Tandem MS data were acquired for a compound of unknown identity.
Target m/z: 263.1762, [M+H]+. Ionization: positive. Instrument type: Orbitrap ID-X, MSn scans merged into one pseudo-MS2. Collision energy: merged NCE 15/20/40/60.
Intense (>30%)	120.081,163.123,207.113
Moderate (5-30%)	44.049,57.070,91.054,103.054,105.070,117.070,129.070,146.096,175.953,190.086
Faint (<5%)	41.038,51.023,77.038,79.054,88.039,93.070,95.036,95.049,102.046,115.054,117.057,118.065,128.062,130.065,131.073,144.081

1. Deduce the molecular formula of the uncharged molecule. C15H22N2O2
2. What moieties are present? secondary amine; carbamate; benzene ring; piperazine
3. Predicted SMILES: N1CCN(C(=O)OC(C)(C)C)CC1c1ccccc1
